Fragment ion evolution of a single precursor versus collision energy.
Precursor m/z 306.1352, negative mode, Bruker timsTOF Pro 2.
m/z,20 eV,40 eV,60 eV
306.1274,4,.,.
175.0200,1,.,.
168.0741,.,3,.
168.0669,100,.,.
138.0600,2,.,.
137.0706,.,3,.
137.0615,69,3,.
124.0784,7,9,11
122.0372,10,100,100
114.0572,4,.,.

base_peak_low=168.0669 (C8H10NO3-); base_peak_high=122.0372 (C7H6O2-)
- How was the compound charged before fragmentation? [M-H]-
- Which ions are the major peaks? 168.0669 C8H10NO3-; 137.0615 C8H9O2-; 124.0784 C7H10NO-; 122.0372 C7H6O2-
- Molecular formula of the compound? C16H21NO5
- Best-matching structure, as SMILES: COc1cc(C)ccc1OCCC(=O)N1CCC(C(=O)O)C1
